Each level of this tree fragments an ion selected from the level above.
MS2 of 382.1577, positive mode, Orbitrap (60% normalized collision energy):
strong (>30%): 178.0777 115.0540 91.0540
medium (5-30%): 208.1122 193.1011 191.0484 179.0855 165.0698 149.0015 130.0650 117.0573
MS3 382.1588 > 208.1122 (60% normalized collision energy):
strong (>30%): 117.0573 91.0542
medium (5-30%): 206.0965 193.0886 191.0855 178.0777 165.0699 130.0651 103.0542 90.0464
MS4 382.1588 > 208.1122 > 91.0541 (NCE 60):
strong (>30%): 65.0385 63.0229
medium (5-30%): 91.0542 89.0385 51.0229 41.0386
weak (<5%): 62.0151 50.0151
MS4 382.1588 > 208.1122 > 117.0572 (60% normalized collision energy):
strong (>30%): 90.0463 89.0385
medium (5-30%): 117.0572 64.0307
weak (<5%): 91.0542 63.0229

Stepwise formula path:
C21H24N3O2S+ -(C6H10N2O2S)-> C15H14N+ -(C8H7N)-> C7H7+
C21H24N3O2S+ -(C6H10N2O2S)-> C15H14N+ -(C7H7)-> C8H7N+
Adduct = [M+H]+
Formula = C21H23N3O2S
Smiles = CC(C)n1cnc(S(=O)(=O)N2Cc3ccccc3C(c3ccccc3)C2)c1
